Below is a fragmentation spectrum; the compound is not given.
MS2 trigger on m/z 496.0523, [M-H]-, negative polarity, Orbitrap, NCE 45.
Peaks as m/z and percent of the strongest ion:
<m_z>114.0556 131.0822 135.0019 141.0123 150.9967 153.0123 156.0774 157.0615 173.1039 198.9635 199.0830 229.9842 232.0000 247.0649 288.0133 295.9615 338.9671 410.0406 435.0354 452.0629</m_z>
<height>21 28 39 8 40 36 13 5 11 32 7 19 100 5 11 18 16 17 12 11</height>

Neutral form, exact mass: 497.0610
Formula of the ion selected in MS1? C17H18N7O5S3-
Main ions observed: 153.0123 C6H5N2OS-; 150.9967 C6H3N2OS-; 135.0019 C6H3N2S-
What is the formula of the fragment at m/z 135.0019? C6H3N2S-
How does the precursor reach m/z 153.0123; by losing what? C11H13N5O4S2
State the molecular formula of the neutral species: C17H19N7O5S3
double_bond_equivalents: 12
What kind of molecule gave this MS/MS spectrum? Carboxylic acids and derivatives / Amino acids, peptides, and analogues
Structural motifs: carboxylic acid; amide; aniline nitrogen; sulfonamide; guanidine; benzene ring; thiophene
Tentative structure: NC(N)=NCCCC(NC(=O)c1sccc1NS(=O)(=O)c1cccc2nsnc12)C(=O)O
